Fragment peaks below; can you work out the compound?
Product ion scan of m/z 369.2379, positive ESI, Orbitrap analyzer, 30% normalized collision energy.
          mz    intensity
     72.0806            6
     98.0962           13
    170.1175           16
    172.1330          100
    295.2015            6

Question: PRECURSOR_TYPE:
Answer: [M+H]+
Question: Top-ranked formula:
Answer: C19H32N2O5
Question: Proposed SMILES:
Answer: C(CC)C(NC(C)C(=O)N1C(C(=O)O)CC2CCCCC21)C(=O)OCC
Question: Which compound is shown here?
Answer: Perindopril
